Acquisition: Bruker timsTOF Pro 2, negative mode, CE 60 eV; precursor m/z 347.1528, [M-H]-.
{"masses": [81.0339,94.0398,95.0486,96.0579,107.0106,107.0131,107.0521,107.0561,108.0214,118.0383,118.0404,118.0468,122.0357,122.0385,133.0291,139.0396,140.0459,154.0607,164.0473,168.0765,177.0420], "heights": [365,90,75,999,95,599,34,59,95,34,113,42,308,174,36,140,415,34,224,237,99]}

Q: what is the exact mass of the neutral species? 348.1598. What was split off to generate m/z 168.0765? C10H10FNO. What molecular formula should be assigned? C17H21FN4O3. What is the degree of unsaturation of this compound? 9. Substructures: ester; amide; tertiary amine; benzene ring; pyrazole; aryl fluoride. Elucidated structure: CCOC(=O)c1cnn(C)c1NC(=O)CN(C)Cc1ccc(F)cc1.
